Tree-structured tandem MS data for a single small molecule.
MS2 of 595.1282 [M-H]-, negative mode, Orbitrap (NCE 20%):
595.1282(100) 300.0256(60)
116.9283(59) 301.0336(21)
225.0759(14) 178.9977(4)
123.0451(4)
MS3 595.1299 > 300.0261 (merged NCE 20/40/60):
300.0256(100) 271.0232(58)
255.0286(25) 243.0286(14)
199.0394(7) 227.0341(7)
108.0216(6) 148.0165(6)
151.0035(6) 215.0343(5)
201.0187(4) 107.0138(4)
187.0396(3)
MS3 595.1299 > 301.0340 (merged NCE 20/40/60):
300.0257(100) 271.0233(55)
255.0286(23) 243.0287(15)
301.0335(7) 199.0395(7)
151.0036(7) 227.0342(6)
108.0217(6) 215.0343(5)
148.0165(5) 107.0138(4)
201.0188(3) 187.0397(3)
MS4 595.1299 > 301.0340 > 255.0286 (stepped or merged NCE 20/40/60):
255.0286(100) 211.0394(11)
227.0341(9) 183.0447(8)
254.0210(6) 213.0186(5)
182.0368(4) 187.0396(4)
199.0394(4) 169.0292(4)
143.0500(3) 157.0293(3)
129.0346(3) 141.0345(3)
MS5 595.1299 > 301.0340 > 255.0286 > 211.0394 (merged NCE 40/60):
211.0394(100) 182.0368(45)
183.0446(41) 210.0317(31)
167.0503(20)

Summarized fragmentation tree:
C26H27O16- -(C11H19O9)-> C15H8O7-
C26H27O16- -(C11H18O9)-> C15H9O7- -(CH2O2)-> C14H7O5- -(CO2)-> C13H7O3-
State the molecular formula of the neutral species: C26H28O16. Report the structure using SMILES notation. O=c1c(OC2OC(CO)C(O)C(O)C2OC2OCC(O)(CO)C2O)c(-c2ccc(O)c(O)c2)oc2cc(O)cc(O)c12.
